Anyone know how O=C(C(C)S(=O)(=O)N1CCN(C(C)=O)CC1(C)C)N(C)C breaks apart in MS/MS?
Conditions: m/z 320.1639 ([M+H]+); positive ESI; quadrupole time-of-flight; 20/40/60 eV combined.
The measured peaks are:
dominant, 30-100% at m/z 139.124 [C8H15N2+] 140.109 [C8H14NO+] 164.039 [C5H10NO3S+] 278.154 [C11H24N3O3S+] 320.165 [C13H26N3O4S+].
intermediate, 5-30% at m/z 72.082 [C4H10N+] 98.097 [C6H12N+] 100.077 [C5H10NO+].
Collision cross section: 163.6
